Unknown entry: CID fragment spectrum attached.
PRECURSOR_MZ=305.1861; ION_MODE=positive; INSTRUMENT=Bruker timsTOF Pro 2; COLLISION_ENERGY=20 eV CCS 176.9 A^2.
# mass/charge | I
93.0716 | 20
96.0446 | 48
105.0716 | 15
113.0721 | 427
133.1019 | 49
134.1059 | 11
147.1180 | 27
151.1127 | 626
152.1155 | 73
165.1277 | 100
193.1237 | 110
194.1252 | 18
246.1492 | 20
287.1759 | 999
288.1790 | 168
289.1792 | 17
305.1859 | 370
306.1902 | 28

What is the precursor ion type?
[M+H]+
What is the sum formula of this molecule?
C17H24N2O3
2D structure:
Cc1noc(C)c1NC(=O)CC12CC3CC(CC(O)(C3)C1)C2
